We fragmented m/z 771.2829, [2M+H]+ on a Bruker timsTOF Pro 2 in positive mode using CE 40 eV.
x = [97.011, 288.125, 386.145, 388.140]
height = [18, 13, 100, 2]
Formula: C19H20FN5OS
Smiles: Cc1nc(C(=O)N2CCN(Cc3cccs3)CC2)nn1-c1ccc(F)cc1
Name: 1-[1-(4-fluorophenyl)-5-methyl-1H-1,2,4-triazole-3-carbonyl]-4-[(thiophen-2-yl)methyl]piperazine
